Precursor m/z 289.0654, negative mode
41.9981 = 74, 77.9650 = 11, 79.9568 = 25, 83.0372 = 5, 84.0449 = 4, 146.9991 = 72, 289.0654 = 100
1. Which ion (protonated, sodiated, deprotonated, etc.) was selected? [M-H]-
2. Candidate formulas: C8H13F3N2O6 (+0.4 ppm), C14H14N2O3S (+0.6 ppm), C17H10F4 (+2.8 ppm); 27 CHNOPSFCl formulas within 5 ppm
3. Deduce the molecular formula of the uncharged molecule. C14H14N2O3S
4. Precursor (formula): C14H13N2O3S-
5. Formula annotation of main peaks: 146.9991 C4H5NO3S-, 83.0372 C4H5NO-, 79.9568 O3S-, 77.9650 NO2S-, 41.9981 CNO-
6. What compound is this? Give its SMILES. c12ncccc1cccc2CS(=O)(=O)NC(=O)C1CC1
7. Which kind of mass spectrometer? Orbitrap ID-X
8. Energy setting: NCE 20/30/60 merged
